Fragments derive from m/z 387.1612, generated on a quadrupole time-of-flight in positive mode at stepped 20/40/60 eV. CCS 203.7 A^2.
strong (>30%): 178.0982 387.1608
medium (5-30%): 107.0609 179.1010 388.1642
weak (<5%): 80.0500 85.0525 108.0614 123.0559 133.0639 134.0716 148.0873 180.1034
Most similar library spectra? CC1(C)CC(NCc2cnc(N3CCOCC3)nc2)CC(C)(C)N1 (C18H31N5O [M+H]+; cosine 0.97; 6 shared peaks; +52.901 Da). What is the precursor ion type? [M+H]+. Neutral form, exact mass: 386.1525. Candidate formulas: C17H33Cl2O3P (-1.3 ppm), C18H22N6O2S (+3.7 ppm), C15H26N6O2S2 (-5.0 ppm), C15H28FO8P (+8.7 ppm), C12H27ClN6O4S (+9.4 ppm); 117 CHNOPSFCl formulas within 10 ppm. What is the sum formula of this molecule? C18H22N6O2S. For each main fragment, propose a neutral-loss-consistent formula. 178.0982 C9H12N3O+; 134.0716 C7H8N3+. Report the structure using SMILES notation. OCCn1nc(-c2cccs2)cc1NCc1cnc(N2CCOCC2)nc1.
